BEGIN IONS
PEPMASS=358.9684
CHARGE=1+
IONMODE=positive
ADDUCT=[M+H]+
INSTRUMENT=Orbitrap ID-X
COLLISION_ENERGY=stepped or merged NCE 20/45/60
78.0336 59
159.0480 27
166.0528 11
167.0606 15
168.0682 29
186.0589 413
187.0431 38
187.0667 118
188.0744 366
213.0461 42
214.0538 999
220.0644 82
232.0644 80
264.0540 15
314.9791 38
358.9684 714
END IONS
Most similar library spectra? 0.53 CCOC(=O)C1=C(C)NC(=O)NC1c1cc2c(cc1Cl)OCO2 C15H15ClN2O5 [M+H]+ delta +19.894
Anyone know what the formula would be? C12H8FIN2O2
Which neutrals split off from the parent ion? CO2 (carbon dioxide) to 314.9791; I (an iodine radical) to 232.0644
Anyone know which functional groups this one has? carboxylic acid, aniline nitrogen, benzene ring, pyridine, aryl fluoride
Putative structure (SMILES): O=C(O)c1ccncc1Nc1ccc(I)cc1F
